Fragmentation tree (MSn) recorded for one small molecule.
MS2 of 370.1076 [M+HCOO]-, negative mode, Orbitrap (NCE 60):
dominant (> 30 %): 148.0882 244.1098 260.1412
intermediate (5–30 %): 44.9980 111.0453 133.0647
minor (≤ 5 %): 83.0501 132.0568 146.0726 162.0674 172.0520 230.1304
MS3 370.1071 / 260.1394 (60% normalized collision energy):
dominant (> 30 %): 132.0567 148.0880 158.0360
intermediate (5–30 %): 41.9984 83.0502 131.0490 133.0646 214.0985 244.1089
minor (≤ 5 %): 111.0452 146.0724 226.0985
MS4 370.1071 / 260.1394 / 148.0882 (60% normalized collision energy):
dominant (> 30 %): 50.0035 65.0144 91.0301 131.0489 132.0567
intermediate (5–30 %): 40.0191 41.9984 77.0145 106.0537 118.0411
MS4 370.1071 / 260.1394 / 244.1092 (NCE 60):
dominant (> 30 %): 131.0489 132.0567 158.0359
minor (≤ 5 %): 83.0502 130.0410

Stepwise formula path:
C15H20N3O6S-, minus CH2O4S gives C14H18N3O2-, minus C6H8O2 gives C8H10N3-
C15H20N3O6S-, minus CH2O4S gives C14H18N3O2-, minus CH4 gives C13H14N3O2-
Question: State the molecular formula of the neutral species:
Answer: C14H19N3O4S
Question: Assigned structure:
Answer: CN1c2ccc(NC(=O)C3CCOCC3)cc2N(C)S1(=O)=O
